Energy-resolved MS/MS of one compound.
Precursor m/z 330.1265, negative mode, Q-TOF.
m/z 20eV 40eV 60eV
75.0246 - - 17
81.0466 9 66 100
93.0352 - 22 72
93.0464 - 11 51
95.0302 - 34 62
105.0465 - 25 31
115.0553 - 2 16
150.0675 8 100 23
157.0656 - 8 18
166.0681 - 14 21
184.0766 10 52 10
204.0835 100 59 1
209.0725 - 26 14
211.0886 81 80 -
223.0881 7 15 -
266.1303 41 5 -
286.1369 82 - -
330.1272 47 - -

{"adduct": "[M-H]-", "formula": "C17H18FN3O3", "name": "5-[4-(2-fluorophenyl)piperidine-1-carbonyl]-1-methyl-1H-pyrazole-4-carboxylic acid", "smiles": "Cn1ncc(C(=O)O)c1C(=O)N1CCC(c2ccccc2F)CC1"}
